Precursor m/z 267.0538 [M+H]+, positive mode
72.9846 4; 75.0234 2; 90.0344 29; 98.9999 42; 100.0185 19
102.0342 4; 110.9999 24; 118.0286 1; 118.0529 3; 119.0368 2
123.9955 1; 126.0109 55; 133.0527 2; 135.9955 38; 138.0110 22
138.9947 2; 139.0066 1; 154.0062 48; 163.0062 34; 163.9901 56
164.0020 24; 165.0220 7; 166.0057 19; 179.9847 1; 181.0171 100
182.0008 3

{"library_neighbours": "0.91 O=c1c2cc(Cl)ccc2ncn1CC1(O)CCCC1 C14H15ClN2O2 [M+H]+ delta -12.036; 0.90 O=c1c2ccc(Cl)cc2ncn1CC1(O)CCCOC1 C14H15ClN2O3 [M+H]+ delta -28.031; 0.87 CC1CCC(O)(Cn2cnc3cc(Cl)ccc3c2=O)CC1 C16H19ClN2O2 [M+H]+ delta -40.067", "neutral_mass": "266.0458", "formula": "C12H11ClN2O3", "groups": "ester; benzene ring; pyrimidine; aryl chloride", "smiles": "CCOC(=O)Cn1cnc2cc(Cl)ccc2c1=O", "name": "ethyl 2-(7-chloro-4-oxo-3,4-dihydroquinazolin-3-yl)acetate", "instrument": "Bruker timsTOF Pro 2", "collision_energy": "60 eV", "ccs": "157.1"}
